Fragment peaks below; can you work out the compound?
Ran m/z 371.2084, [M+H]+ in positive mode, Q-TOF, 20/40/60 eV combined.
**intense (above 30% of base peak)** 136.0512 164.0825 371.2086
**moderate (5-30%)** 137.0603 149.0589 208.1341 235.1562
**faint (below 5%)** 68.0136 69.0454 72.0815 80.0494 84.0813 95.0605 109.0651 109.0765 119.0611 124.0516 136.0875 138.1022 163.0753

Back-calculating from [M+H]+, 371.2084 - 1.0073 yields a neutral mass of 370.2011 Da.
We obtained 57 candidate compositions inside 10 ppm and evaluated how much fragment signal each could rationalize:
C13H26N10OS -0.1 ppm, 100%
C17H27FN4O4 -1.4 ppm, 100%
C20H26N4O3 +1.7 ppm, 100%
C15H27ClN8O +4.0 ppm, 100%
Coverage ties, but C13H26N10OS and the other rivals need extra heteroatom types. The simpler C20H26N4O3 is right (+1.7 ppm; RDBE 10).
Can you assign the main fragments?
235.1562 C12H19N4O+, loss of C8H8O2
208.1341 C12H18NO2+, loss of C8H9N3O
164.0825 C8H10N3O+, loss of C12H17NO2
137.0603 C8H9O2+, loss of C12H18N4O
136.0512 C6H6N3O+, loss of C14H21NO2
Matched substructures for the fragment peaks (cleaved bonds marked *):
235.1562 *N(CC(*)(C)C)C(=O)Nc1cn(C)nc1C1CC1
208.1341 *N1Cc2ccc(OC)cc2OC(C)(C)C1
164.0825 *C(=O)Nc1cn(C)nc1C1CC1
137.0603 *Cc1ccc(OC)cc1O*
The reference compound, COc1ccc2c(c1)OC(C)(C)CN(C(=O)Nc1cn(C)nc1C1CC1)C2, has the formula C20H26N4O3.
